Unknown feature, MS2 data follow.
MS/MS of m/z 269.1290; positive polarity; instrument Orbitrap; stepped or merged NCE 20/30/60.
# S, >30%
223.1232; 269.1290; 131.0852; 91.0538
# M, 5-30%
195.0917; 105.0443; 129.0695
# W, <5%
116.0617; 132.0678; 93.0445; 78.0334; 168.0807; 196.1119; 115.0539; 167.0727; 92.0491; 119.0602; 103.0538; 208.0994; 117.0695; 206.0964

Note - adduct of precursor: [M+H]+. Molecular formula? C16H16N2O2. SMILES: c1ccc(N2CCC(c3ccccc3)C2)nc1C(=O)O.
